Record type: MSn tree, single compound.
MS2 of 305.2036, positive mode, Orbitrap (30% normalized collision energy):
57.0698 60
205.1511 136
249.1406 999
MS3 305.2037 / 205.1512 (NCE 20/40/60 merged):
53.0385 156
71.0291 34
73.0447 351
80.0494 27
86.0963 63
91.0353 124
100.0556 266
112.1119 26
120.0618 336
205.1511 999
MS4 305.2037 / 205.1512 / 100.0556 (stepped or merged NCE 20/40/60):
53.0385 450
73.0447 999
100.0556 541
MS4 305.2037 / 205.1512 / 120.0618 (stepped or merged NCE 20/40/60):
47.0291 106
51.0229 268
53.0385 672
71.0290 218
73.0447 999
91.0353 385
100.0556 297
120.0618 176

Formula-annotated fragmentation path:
C15H27F2N2O2+, minus C5H8O2 gives C10H19F2N2+, minus C5H12FN gives C5H7FN+
C15H27F2N2O2+, minus C5H8O2 gives C10H19F2N2+, minus C5H11N gives C5H8F2N+
Ion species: [M+H]+
Best-fit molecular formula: C15H26F2N2O2
Structural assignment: CC(C)(C)OC(=O)N1CCC(N2CCCCC2)C(F)(F)C1
